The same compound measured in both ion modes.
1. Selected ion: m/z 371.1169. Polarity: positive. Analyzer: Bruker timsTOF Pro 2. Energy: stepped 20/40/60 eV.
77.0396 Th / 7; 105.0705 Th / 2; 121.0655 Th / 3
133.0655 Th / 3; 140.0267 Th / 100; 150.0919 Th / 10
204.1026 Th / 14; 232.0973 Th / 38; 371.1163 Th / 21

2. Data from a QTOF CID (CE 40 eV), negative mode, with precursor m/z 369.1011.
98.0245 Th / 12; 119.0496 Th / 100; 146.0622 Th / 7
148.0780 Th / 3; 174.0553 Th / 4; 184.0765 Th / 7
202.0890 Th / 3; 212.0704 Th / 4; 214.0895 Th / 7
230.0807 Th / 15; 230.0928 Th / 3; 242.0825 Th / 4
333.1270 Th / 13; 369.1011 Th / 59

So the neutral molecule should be 370.1096 from 371.1169 as [M+H]+; 370.1084 from 369.1011 as [M-H]-.
Question: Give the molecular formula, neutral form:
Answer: C20H19ClN2O3
Question: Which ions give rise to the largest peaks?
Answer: from the [M+H]+ precursor, 232.0973 C13H14NO3+; 204.1026 C12H14NO2+; 150.0919 C9H12NO+; 140.0267 C7H7ClN+; 77.0396 C6H5+
Question: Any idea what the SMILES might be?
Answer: C1C(=O)N(c2ccccc2Cl)CC1C(=O)N1CCc2ccc(O)cc2C1
